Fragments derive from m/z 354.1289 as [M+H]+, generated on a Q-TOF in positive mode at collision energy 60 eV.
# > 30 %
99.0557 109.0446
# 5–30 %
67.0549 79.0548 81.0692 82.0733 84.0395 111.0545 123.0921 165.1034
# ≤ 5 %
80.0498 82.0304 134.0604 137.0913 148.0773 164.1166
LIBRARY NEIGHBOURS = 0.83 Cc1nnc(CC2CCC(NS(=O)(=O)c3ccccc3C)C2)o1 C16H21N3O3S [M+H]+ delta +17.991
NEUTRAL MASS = 353.1209
CANDIDATE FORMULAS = C18H24ClNO2S (0.0 ppm), C16H20FN3O3S (+1.9 ppm), C19H16F5N (+3.8 ppm), C14H17F2N7S (-5.1 ppm); 83 CHNOPSFCl formulas within 10 ppm
FORMULA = C16H20FN3O3S
PRECURSOR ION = C16H21FN3O3S+
DIAGNOSTIC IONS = 109.0446 = fluorobenzyl
RDBE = 8
SMILES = O=S(=O)(NC1CCC(Cc2nnc(C)o2)C1)c1cc(F)ccc1C
NAME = 5-fluoro-2-methyl-N-[(1S,3R)-3-[(5-methyl-1,3,4-oxadiazol-2-yl)methyl]cyclopentyl]benzene-1-sulfonamide
